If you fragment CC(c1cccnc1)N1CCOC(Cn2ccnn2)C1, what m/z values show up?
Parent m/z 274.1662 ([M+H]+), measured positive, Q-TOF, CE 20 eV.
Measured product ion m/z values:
**abundant, > 30 %** 106.0658 [C7H8N+] 108.0816 [C7H10N+] 169.1094 [C7H13N4O+] 274.1671 [C14H20N5O+]
**less abundant, 5–30 %** 100.0766 [C5H10NO+]
**low abundance, ≤ 5 %** 98.0608 [C5H8NO+] 205.1343 [C12H17N2O+]
CCS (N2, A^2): 155.9
